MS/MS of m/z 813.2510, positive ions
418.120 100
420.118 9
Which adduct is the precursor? [2M+Na]+
How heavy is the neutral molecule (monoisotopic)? 395.1304
Anyone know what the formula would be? C21H21N3O3S
Instrument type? Bruker timsTOF Pro 2
Collision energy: 40 eV
CCS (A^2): 278.0
